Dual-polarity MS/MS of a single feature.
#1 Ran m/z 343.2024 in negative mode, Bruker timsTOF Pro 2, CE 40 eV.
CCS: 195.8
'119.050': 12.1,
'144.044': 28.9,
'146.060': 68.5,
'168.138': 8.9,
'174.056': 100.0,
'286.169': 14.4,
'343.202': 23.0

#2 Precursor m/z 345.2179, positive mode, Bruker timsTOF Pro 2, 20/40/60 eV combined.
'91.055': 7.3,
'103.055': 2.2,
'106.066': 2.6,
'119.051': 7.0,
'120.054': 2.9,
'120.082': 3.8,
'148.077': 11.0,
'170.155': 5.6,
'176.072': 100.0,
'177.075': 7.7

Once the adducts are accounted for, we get 344.2097 from 343.2024 as [M-H]-; 344.2106 from 345.2179 as [M+H]+.
MolecularFormula: C20H28N2O3
Product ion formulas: from the [M+H]+ precursor, 176.072 C10H10NO2+; 170.155 C10H20NO+; 148.077 C9H10NO+; 119.051 C8H7O+; 91.055 C7H7+
Compound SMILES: CC(NC(=O)CC1CCC(C)(C)CC1)c1ccc2c(c1)NC(=O)CO2
